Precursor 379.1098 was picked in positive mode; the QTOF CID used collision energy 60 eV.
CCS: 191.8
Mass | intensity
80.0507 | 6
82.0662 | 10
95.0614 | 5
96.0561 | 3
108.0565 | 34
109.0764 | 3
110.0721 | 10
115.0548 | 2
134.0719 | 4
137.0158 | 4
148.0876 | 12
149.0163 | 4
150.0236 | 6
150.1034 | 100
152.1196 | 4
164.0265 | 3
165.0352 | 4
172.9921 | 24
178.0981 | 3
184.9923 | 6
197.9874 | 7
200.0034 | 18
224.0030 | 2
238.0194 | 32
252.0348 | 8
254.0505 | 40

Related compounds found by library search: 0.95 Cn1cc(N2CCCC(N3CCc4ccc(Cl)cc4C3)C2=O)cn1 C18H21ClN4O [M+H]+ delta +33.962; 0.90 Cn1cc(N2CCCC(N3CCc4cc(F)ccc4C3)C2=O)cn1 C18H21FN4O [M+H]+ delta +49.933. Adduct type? [M+H]+. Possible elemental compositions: C18H20Cl2N4O (+2.9 ppm), C11H21F3N4O3S2 (+4.8 ppm), C14H20FN2O7P (+8.7 ppm); 153 CHNOPSFCl formulas within 10 ppm. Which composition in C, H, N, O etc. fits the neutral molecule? C18H20Cl2N4O. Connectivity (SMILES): Cn1cc(N2CCCC(N3CCc4cc(Cl)cc(Cl)c4C3)C2=O)cn1. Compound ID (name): 3-(6,8-dichloro-1,2,3,4-tetrahydroisoquinolin-2-yl)-1-(1-methyl-1H-pyrazol-4-yl)piperidin-2-one.
